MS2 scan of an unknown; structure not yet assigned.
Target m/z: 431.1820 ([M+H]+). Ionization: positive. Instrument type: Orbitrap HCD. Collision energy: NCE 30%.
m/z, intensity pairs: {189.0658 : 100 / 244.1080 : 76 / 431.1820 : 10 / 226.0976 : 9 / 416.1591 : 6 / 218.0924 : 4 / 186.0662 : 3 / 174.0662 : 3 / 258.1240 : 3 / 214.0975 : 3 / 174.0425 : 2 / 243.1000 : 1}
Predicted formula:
C23H22N6O3
Inferred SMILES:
COc1c2ccc(C(=O)N3CC(Cn4nc(-c5cccnc5)ccc4=O)C3)cc2nn1C
